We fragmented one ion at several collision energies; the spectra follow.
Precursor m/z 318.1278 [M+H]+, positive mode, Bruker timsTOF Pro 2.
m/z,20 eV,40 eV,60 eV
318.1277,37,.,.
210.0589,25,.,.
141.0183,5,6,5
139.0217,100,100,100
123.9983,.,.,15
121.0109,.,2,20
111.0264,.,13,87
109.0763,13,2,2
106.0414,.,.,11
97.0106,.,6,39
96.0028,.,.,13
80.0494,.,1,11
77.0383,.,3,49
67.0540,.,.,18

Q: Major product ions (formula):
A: 210.0589 C10H12NO2S+, 139.0217 C7H7OS+, 121.0109 C7H5S+, 111.0264 C6H7S+, 109.0763 C6H9N2+, 97.0106 C5H5S+, 96.0028 C5H4S+, 80.0494 C5H6N+
Q: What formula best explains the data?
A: C16H19N3O2S
Q: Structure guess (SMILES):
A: C(NC(=O)CCNC(=O)c1sccc1CC)c1ccncc1
Q: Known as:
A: 3-[(3-ethylthiophen-2-yl)formamido]-N-[(pyridin-4-yl)methyl]propanamide
